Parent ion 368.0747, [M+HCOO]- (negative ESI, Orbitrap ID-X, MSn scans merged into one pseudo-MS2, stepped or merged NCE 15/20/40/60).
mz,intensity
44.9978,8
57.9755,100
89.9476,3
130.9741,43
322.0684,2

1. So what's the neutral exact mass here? 323.0762
2. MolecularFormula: C14H17N3O2S2
3. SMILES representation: CCOc1ccc(NC(=O)CCSc2nnc(C)s2)cc1
